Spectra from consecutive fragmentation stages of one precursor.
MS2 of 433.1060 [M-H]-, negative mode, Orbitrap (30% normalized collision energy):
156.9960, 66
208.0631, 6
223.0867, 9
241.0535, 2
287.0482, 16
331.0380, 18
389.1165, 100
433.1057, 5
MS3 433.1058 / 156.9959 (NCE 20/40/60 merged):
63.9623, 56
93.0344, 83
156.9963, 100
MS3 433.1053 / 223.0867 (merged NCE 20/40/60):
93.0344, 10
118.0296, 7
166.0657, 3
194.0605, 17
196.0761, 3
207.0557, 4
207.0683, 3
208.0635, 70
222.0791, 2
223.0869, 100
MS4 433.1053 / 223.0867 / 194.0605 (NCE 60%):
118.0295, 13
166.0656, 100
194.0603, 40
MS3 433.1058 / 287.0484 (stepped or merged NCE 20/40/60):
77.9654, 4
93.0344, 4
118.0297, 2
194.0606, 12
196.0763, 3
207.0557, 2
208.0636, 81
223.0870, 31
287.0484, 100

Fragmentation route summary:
C20H21N2O7S-, minus C14H16N2O4 gives C6H5O3S-
C20H21N2O7S-, minus C6H10O4 gives C14H11N2O3S-
{"formula": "C20H22N2O7S", "smiles": "CC(C)(C)C(=O)Oc1ccc(S(=O)(=O)Nc2ccccc2C(=O)NCC(=O)O)cc1", "name": "Sivelestat"}
